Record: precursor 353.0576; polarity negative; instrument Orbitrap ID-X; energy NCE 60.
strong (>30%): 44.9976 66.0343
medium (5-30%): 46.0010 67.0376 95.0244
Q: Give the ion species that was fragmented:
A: [M+Cl]-
Q: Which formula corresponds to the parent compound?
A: C15H15ClN4O2
Q: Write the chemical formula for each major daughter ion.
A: 66.0343 C4H4N-
Q: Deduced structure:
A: O=C(Nc1ccc(Cl)cc1)N1CCC(Oc2ccncn2)C1
